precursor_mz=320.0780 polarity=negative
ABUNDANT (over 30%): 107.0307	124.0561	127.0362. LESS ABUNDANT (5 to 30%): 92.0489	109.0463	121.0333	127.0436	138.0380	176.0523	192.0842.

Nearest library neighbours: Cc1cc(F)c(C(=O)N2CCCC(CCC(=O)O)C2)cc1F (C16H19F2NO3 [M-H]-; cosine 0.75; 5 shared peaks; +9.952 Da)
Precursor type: [M-H]-
Top-ranked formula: C13H17F2NO4S
Precursor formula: C13H16F2NO4S-
Fragment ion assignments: 127.0362 C7H5F2-, 109.0463 C7H6F-, 107.0307 C7H4F-, 92.0489 C6H6N-
Double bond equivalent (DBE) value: 5
SMILES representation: Cc1cc(F)c(S(=O)(=O)NCC2CCC(CO)O2)c(F)c1
Instrument: Bruker timsTOF Pro 2
Collision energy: 40 eV
Collision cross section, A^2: 169.3
